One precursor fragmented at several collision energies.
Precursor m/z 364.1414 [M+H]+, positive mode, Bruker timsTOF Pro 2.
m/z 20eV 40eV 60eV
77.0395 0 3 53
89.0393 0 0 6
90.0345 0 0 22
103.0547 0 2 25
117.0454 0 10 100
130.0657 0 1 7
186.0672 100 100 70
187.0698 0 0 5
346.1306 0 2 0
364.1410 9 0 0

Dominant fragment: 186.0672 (C10H8N3O+) at low energy, 117.0454 (C7H5N2+) at high energy.
Q: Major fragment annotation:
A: 186.0672 C10H8N3O+; 117.0454 C7H5N2+; 103.0547 C8H7+; 90.0345 C6H4N+; 77.0395 C6H5+
Q: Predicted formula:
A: C19H17N5O3
Q: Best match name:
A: 5-methyl-N-(2-methyl-3-oxo-3,4-dihydro-2H-1,4-benzoxazin-6-yl)-2-phenyl-2H-1,2,3-triazole-4-carboxamide
Q: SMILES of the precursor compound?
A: Cc1nn(-c2ccccc2)nc1C(=O)Nc1ccc2c(c1)NC(=O)C(C)O2
